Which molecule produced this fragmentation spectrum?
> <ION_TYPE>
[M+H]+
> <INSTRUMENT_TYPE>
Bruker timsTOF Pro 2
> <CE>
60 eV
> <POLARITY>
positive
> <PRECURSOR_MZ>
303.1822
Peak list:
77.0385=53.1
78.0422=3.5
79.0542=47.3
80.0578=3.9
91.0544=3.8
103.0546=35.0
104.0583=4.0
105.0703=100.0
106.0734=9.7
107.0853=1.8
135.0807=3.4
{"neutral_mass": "302.1743", "precursor_ion": "C16H23N4O2+", "fragments": "105.0703 C8H9+; 103.0546 C8H7+; 91.0544 C7H7+; 79.0542 C6H7+; 77.0385 C6H5+", "diagnostic_ions": "91.0544 = benzyl/tropylium, 77.0385 = phenyl", "formula": "C16H22N4O2", "rdbe": "8", "groups": "methoxy; secondary amine; benzene ring", "smiles": "COc1ccc(C)cc1CNCC1CCOC1c1ncn[nH]1"}
